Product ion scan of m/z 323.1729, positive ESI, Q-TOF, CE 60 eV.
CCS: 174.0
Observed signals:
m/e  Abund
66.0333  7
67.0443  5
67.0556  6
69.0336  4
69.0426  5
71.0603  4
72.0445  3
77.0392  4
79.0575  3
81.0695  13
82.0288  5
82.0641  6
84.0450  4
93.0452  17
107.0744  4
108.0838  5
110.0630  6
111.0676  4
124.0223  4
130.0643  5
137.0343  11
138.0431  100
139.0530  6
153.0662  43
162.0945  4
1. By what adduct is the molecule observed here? [M+H]+
2. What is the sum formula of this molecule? C15H22N4O4
3. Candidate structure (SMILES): COc1c(C(=O)N2CC3COCCC3(C(N)=O)C2)c(C)nn1C
